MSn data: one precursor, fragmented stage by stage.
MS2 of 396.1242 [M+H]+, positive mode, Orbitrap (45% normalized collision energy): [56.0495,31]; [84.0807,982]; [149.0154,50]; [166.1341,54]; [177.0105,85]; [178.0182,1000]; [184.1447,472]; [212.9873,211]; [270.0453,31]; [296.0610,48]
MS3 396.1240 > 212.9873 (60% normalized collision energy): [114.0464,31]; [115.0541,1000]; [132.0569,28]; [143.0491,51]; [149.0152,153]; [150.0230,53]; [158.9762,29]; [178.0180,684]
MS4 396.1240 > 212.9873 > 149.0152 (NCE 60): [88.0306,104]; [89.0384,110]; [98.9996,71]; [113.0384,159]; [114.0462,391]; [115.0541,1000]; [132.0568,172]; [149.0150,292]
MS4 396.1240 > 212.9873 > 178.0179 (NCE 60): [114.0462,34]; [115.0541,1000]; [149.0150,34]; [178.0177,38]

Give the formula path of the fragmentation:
C19H24Cl2N3O2+ -(C9H17N3O)-> C10H7Cl2O+ -(CHClO)-> C9H6Cl+
C19H24Cl2N3O2+ -(C9H17N3O)-> C10H7Cl2O+ -(Cl)-> C10H7ClO+
What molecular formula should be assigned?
C19H23Cl2N3O2
Tentative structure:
O=C(C1CC1c1ccc(Cl)cc1Cl)N1CCCC(N2CCNCC2=O)C1
